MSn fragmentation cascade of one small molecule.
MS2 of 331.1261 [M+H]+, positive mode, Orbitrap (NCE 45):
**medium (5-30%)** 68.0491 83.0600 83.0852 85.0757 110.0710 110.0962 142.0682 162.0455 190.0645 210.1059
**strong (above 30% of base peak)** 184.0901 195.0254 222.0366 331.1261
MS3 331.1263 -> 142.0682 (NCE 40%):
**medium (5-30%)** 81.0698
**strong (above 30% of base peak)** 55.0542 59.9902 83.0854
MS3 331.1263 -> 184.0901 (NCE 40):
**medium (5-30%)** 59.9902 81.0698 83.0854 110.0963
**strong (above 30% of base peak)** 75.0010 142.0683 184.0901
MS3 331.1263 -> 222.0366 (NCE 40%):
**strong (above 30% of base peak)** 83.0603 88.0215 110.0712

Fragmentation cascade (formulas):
C13H23N4O2S2+ -(C5H9NO2S)-> C8H14N3S+
1. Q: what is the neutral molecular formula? C13H22N4O2S2
2. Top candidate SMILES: CS(=O)(=O)N1CCN(c2nc(C3CCCCC3)ns2)CC1
